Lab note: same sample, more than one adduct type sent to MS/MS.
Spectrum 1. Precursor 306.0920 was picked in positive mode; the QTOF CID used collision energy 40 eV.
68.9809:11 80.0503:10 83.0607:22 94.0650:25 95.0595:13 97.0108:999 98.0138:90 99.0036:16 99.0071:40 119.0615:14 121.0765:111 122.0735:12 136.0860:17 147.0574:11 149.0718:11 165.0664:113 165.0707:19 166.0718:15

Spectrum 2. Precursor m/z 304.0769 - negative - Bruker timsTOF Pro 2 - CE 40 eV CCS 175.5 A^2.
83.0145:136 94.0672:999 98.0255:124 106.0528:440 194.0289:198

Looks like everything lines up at 305.0847 from 306.0920 as [M+H]+, 305.0842 from 304.0769 as [M-H]- neutral.
Formula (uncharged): C14H15N3O3S
Main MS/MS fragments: from the [M+H]+ precursor, 165.0664 C8H9N2O2+; 121.0765 C7H9N2+; 99.0071 C4H3O3+; 97.0108 C5H5S+
Best-matching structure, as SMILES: c1cc(CN2C(=O)CC(C(=O)O)C2c2cnn(C)c2)cs1
